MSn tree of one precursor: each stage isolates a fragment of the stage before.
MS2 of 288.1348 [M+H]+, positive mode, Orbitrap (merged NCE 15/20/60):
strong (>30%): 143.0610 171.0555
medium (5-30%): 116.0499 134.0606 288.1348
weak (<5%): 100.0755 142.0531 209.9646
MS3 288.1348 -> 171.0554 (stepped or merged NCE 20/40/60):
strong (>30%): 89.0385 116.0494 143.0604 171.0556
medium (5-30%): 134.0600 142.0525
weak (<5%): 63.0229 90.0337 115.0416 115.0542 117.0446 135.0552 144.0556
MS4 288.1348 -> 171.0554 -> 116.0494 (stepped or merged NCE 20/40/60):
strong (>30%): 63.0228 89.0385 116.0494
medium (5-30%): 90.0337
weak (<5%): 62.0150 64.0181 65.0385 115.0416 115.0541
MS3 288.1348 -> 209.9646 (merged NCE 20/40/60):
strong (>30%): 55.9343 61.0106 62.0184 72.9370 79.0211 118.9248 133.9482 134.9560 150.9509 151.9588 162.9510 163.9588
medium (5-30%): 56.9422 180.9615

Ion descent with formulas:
C15H18N3O3+ -(C5H11NO2)-> C10H7N2O+ -(C2HNO)-> C8H6N+
What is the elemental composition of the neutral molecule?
C15H17N3O3
Proposed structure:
O=C(O)CCCCNC(=O)c1ccc(-c2ccn[nH]2)cc1
